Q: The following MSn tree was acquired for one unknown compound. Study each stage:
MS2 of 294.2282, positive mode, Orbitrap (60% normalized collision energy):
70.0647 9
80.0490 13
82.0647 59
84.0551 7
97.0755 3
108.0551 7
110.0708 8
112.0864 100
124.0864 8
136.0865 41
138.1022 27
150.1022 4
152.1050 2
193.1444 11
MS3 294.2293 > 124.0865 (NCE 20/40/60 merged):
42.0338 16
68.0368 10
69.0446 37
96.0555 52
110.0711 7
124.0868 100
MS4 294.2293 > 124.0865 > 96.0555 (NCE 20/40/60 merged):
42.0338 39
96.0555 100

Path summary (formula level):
C15H28N5O+ -(C9H18N2O)-> C6H10N3+ -(C2H4)-> C4H6N3+
1. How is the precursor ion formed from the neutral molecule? [M+H]+
2. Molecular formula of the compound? C15H27N5O
3. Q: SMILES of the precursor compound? CCN(CC)C(=O)CN1CCN(c2nccn2CC)CC1
